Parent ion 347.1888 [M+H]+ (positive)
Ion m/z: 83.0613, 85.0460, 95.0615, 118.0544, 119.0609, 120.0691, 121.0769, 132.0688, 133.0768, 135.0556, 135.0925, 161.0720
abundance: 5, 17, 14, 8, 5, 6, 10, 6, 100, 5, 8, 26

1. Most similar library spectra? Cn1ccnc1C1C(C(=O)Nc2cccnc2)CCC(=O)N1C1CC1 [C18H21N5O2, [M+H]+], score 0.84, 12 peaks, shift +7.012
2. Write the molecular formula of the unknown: C18H23FN4O2
3. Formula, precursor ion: C18H24FN4O2+
4. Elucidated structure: Cn1ccnc1C1C(C(=O)N2CCC=C(F)C2)CCC(=O)N1C1CC1
5. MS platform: Bruker timsTOF Pro 2
6. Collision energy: 60 eV
7. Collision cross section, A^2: 180.0
